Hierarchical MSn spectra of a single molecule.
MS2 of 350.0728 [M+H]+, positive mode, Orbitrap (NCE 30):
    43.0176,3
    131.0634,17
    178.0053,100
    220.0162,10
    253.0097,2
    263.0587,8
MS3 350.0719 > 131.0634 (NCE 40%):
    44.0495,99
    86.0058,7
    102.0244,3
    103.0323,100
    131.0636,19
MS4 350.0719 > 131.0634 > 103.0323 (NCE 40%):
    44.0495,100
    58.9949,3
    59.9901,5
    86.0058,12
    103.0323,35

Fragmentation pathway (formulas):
C16H17ClN3O2S+ -(C11H6ClNO2)-> C5H11N2S+ -(C2H4)-> C3H7N2S+
Based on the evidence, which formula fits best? C16H16ClN3O2S
Putative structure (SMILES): CCSC1=NCCN1C(=O)c1c(-c2ccccc2Cl)noc1C
